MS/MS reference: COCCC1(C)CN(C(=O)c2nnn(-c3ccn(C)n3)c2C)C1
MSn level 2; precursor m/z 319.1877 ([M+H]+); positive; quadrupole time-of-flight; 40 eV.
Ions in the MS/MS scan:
STRONG, over 30%: 162.067 134.072 121.040 122.072
MEDIUM, 5 to 30%: 109.077 93.045 164.082 107.062
